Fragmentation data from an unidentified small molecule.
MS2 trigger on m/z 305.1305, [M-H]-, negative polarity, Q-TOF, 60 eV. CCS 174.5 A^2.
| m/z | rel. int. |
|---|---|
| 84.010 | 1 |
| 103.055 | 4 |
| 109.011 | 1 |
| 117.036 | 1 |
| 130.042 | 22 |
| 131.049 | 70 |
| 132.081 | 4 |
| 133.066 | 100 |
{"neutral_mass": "306.1380", "precursor_ion": "C16H18FN2O3-", "fragments": "133.066 C9H9O-; 132.081 C9H10N-; 131.049 C9H7O-; 130.042 C9H6O-; 103.055 C8H7-", "formula": "C16H19FN2O3", "rdbe": "8", "groups": "amide; benzene ring; pyrrolidine", "smiles": "NC(=O)C1CC(F)CN1C(=O)COc1ccc2c(c1)CCC2"}
